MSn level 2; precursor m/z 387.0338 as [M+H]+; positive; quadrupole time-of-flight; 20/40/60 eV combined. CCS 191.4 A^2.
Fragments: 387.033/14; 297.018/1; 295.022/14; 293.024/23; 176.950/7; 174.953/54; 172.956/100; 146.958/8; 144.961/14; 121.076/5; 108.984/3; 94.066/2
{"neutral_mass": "386.0259", "precursor_ion": "C16H17Cl2N2O3S+", "formula": "C16H16Cl2N2O3S", "smiles": "Clc1cccc(Cl)c1C(=O)Nc1ccc(NS(=O)(=O)CC)c(C)c1"}
